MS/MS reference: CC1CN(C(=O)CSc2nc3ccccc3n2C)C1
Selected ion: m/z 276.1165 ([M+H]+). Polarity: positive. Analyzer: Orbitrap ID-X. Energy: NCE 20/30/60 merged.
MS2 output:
84.081 5
119.060 12
131.060 4
132.068 11
133.076 10
144.068 4
145.076 9
163.033 14
177.048 28
205.043 100
276.117 4
